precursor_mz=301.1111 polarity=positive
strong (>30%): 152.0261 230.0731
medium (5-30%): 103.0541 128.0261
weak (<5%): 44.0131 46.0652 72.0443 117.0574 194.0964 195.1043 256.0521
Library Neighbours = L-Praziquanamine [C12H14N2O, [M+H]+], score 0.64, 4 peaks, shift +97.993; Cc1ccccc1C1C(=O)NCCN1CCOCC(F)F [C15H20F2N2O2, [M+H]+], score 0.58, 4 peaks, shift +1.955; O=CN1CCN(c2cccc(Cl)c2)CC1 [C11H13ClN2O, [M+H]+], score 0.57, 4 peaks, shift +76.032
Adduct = [M+H]+
Formula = C17H17ClN2O
Fragments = 230.0731 C14H13ClN+, 152.0261 C8H7ClN+, 128.0261 C6H7ClN+, 103.0541 C8H7+, 46.0652 C2H8N+
Rdbe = 10
Class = Organoheterocyclic compounds > Benzoxazines
Groups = aniline nitrogen; benzene ring; aryl chloride
Smiles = CCN=C1Nc2ccc(Cl)cc2C(C)(c2ccccc2)O1
Instrument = Orbitrap ID-X
Collision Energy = NCE 30%
